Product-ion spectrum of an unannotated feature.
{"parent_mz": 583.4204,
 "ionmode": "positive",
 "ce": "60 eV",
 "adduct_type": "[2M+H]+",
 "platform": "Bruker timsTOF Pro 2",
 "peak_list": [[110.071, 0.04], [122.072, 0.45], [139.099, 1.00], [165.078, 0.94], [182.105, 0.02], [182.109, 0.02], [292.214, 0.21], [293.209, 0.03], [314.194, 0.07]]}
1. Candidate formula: C15H25N5O
2. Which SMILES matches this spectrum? CC(C)CC1(CNC(=O)NCc2nnc3n2CCC3)CC1
